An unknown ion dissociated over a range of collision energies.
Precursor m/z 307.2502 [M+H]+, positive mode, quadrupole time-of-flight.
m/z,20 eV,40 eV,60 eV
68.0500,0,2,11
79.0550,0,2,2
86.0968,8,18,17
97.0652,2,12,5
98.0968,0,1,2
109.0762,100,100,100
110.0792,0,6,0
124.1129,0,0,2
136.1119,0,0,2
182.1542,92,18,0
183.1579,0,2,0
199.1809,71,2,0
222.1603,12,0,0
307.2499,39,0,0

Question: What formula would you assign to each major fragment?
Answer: 222.1603 C12H20N3O+; 199.1809 C11H23N2O+; 182.1542 C11H20NO+; 109.0762 C6H9N2+; 97.0652 C6H9O+; 86.0968 C5H12N+; 68.0500 C4H6N+
Question: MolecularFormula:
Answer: C17H30N4O
Question: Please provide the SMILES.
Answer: Cc1n[nH]c(C)c1CNCC1(N2CCCCC2)CCOCC1
